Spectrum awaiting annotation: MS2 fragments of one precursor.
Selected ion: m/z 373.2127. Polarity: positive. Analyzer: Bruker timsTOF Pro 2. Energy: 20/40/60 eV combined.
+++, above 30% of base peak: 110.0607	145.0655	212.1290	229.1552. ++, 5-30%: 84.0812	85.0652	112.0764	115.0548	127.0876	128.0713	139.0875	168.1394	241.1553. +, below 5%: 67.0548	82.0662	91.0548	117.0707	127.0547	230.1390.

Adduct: [M+H]+
Neutral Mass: 372.2049
Precursor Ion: C21H29N2O4+
Fragments: 229.1552 C11H21N2O3+; 212.1290 C11H18NO3+; 145.0655 C10H9O+
Diagnostic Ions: 84.0812 = tetrahydropyridinium (piperidine type)
Formula: C21H28N2O4
Rdbe: 9
Groups: urea; benzene ring; piperidine; furan
Smiles: Cc1oc2ccccc2c1CNC(=O)N1CCC(OCC2CCCO2)CC1
Name: N-[(2-methyl-1-benzofuran-3-yl)methyl]-4-[(oxolan-2-yl)methoxy]piperidine-1-carboxamide
